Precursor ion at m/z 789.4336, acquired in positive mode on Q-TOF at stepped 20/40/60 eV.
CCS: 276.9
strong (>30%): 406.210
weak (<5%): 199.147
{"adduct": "[2M+Na]+", "formula": "C22H29N3O3", "precursor_ion": "C44H58N6NaO6+", "smiles": "Cc1ccc2[nH]cc(CCC(=O)N3CC(C)C(C(=O)N4CCOCC4)C3)c2c1", "name": "rac-3-(5-methyl-1H-indol-3-yl)-1-[(3R,4R)-3-methyl-4-(morpholine-4-carbonyl)pyrrolidin-1-yl]propan-1-one"}
